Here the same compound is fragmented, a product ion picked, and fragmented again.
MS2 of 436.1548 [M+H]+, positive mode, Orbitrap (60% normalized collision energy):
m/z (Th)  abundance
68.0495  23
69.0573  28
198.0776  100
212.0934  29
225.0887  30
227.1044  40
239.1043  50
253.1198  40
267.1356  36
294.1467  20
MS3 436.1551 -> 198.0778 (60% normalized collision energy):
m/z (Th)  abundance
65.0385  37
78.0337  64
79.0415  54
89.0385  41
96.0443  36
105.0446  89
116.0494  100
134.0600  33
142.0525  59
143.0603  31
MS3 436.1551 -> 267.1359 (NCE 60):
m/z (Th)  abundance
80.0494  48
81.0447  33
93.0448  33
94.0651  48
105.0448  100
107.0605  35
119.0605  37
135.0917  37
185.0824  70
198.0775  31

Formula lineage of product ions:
C21H22N7O2S+ -(C11H14N2O2S)-> C10H8N5+
C21H22N7O2S+ -(C7H7NO2S)-> C14H15N6+
Formula	C21H21N7O2S
Smiles	C1CN(c2ccc3nnc(-c4cccnc4)n3n2)CCN(S(=O)(=O)c2ccccc2)C1
